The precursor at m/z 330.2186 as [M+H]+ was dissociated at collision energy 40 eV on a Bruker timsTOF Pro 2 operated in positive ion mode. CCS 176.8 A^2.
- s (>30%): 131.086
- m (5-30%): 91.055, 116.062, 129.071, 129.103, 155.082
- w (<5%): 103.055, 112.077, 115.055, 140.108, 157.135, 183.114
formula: C19H27N3O2
smiles: O=C(NCc1ccc(C2CC2)cc1)N1CCC(N2CCOCC2)C1
name: N-[(4-cyclopropylphenyl)methyl]-3-(morpholin-4-yl)pyrrolidine-1-carboxamide
